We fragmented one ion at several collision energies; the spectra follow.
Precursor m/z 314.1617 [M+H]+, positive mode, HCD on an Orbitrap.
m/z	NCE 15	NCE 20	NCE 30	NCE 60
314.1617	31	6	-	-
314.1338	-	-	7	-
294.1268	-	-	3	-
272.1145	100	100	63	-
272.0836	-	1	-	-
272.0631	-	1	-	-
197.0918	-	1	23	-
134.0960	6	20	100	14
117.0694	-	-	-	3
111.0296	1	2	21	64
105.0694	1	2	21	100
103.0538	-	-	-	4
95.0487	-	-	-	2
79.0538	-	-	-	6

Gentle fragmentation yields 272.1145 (C13H14N5O2+) as the main ion, while stronger fragmentation makes 105.0694 (C8H9+) the main ion.
1. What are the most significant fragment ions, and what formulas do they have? 272.1145 C13H14N5O2+, 134.0960 C9H12N+, 111.0296 C3H3N4O+, 105.0694 C8H9+
2. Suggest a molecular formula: C16H19N5O2
3. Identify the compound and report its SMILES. CC(C)n1ncnc1N1C(=O)CN(CCc2ccccc2)C1=O
